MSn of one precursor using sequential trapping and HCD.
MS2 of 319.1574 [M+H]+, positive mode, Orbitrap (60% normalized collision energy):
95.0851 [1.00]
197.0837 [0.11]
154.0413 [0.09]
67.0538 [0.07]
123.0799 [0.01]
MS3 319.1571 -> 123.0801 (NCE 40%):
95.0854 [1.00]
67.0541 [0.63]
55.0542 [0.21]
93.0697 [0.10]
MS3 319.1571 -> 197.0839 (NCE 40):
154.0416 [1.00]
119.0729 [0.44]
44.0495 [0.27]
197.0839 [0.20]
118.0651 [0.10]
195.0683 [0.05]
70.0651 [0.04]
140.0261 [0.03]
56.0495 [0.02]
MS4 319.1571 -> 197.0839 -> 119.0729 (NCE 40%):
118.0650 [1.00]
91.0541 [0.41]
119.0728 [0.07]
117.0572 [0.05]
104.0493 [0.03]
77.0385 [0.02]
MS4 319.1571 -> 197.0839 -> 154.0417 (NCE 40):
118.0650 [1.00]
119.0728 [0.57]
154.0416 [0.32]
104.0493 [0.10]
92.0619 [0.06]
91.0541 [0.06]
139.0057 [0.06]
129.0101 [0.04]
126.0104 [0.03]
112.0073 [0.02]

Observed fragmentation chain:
C18H24ClN2O+ -(C10H13ClN2)-> C8H11O+
C18H24ClN2O+ -(C8H10O)-> C10H14ClN2+ -(C2H5ClN)-> C8H9N+
C18H24ClN2O+ -(C8H10O)-> C10H14ClN2+ -(C2H5N)-> C8H9ClN+
formula: C18H23ClN2O
name: 1-(bicyclo[2.2.1]hept-2-ylcarbonyl)-4-(3-chlorophenyl)piperazine
smiles: O=C(C1CC2CCC1C2)N1CCN(c2cccc(Cl)c2)CC1
